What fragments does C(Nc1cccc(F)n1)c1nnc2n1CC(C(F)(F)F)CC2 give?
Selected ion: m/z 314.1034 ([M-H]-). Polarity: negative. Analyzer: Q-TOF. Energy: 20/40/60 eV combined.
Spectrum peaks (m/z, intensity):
strong (>30%): 294.098 [C13H11F3N5-] 314.104 [C13H12F4N5-]
medium (5-30%): 111.036 [C5H4FN2-] 190.059 [C7H7F3N3-] 218.085 [C10H9FN5-] 244.100 [C12H11FN5-] 254.085 [C13H9FN5-] 274.091 [C13H10F2N5-]
weak (<5%): 73.021 91.030 [C5H3N2-] 150.047 [C7H5FN3-] 170.054 [C7H6F2N3-]
Ion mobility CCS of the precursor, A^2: 165.3
